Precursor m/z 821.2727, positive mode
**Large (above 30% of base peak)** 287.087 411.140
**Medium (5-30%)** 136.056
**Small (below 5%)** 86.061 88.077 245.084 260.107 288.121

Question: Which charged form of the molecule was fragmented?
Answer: [2M+H]+
Question: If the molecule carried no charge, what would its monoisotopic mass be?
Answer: 410.1312
Question: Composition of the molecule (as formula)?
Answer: C19H23FN2O5S
Question: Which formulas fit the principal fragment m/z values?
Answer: 136.056 C8H7FN+
Question: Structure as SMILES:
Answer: N(CCOc1ccc(OC)cc1)c1ccc(F)c(S(=O)(=O)N2CCOCC2)c1
Question: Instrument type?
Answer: Bruker timsTOF Pro 2
Question: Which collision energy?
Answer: 20/40/60 eV combined
